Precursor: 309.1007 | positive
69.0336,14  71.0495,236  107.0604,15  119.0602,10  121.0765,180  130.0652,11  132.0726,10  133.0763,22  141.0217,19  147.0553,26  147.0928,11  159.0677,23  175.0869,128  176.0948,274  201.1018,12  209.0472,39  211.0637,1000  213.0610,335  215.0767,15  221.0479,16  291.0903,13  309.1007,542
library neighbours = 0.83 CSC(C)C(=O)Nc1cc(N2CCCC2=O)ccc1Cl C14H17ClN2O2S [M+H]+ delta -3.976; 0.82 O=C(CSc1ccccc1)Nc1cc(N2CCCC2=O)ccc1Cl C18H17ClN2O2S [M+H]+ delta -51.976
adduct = [M+H]+
formula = C15H17ClN2O3
smiles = O=C(Nc1ccc(N2CCCC2=O)c(Cl)c1)C1CCCO1
instrument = Bruker timsTOF Pro 2
collision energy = 20/40/60 eV combined
ccs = 175.3
